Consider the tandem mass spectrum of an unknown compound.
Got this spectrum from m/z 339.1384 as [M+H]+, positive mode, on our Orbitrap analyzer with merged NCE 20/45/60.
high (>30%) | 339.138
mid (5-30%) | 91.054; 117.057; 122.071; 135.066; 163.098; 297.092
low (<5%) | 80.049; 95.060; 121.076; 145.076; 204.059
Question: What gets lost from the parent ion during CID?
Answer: C3H6 (propene) to 297.092
Question: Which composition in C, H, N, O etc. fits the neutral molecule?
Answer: C17H18N6S
Question: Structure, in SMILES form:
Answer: c1c(CCC)nn(C)c1-c1nn2c(Cc3ccccc3)nnc2s1
